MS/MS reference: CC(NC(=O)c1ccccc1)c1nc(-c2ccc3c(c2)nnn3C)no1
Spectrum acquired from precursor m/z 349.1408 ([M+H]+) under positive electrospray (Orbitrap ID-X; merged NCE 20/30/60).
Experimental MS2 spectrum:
big peaks: 105.033 [C7H5O+], 159.066, 349.141 [C18H17N6O2+]. mid-size peaks: 95.049, 104.049 [C7H6N+]. small peaks: 131.060, 174.078 [C8H8N5+], 175.062, 202.073 [C9H8N5O+], 228.088 [C11H10N5O+].
